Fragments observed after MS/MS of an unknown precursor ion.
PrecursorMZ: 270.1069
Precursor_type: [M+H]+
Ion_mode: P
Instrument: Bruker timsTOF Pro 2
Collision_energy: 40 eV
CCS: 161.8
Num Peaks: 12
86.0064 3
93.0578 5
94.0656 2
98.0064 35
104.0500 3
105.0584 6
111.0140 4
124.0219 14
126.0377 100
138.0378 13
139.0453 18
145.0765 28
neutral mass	269.0987
precursor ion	C15H16N3S+
fragments	145.0765 C9H9N2+; 126.0377 C6H8NS+; 98.0064 C4H4NS+
formula	C15H15N3S
rdbe	10
groups	aniline nitrogen; nitrile; benzene ring; thiazole
smiles	N#CCc1ccc(NCc2cnc(C3CC3)s2)cc1
